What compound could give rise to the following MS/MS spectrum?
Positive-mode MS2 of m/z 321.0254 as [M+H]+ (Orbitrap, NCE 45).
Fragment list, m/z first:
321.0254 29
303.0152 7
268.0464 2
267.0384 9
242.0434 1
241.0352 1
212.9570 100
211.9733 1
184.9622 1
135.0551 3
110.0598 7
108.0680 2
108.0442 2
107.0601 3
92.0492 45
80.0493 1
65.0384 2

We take [M+H]+, so the intact neutral weighs 321.0254 - 1.0073 = 320.0181 Da.
45 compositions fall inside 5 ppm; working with C15H10ClFN2OS (-1.6 ppm; RDBE 11).
Fragment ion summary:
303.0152 C15H9ClFN2S+, loss of water (H2O)
267.0384 C15H8FN2S+, loss of ClH3O
212.9570 C9H3ClFOS+, loss of C6H8N2
107.0601 C6H7N2+, loss of C9H4ClFOS
92.0492 C6H6N+, loss of C9H5ClFNOS
Here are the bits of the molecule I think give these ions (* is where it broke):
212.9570 *C(=O)c1sc2cc(F)ccc2c1Cl
107.0601 *NCc1cccnc1
92.0492 *Cc1cccnc1
Record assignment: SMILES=O=C(NCc1cccnc1)c1sc2cc(F)ccc2c1Cl; formula=C15H10ClFN2OS
